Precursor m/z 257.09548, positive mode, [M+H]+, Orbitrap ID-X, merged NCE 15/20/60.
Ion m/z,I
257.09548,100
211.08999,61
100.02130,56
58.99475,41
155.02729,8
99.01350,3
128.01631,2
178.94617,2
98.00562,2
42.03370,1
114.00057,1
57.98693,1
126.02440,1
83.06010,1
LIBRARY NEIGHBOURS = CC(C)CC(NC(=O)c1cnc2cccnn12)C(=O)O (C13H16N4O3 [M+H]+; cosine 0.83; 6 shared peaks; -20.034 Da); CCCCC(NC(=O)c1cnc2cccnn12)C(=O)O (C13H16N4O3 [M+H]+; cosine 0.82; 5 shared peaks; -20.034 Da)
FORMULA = C11H16N2O3S
FRAGMENTS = 211.08999 C10H15N2OS+; 155.02729 C6H7N2OS+; 100.02130 C4H6NS+
RDBE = 5
SMILES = N(C(=O)c1cnc(C)s1)C(CC(C)C)C(=O)O
